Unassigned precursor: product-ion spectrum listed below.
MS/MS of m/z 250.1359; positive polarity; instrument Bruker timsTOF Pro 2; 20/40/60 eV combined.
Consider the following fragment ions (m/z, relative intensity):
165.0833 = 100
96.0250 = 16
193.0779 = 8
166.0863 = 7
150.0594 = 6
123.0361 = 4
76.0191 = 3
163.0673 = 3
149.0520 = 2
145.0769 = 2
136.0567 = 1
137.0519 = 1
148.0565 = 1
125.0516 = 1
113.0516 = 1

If [M+H]+ is correct, the neutral compound is 250.1359 - 1.0073 = 249.1286 Da.
10 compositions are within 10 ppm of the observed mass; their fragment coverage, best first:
C13H16FN3O +3.5 ppm, 96%
C6H13F2N9 +9.7 ppm, 86%
C16H15N3 +8.1 ppm, 8%
C8H16F5N3 +8.8 ppm, 5%
C13H19N3S -5.4 ppm, 3%
With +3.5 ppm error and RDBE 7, C13H16FN3O fits the fragments better than the alternatives.
Peak-by-peak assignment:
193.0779 C10H10FN2O+, loss of C3H7N
165.0833 C9H10FN2+, loss of C4H7NO
150.0594 C8H7FN2+, loss of C5H10NO
123.0361 C6H4FN2+, loss of C7H13NO
96.0250 C5H3FN+, loss of C8H14N2O
Substructure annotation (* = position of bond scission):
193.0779 *C(=O)C1CCCN1c1ncccc1F
165.0833 *C1CCCN1c1ncccc1F
150.0594 *CCCN(*)c1ncccc1F
123.0361 *CN(*)c1ncccc1F
Final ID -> O=C(NC1CC1)C1CCCN1c1ncccc1F | C13H16FN3O
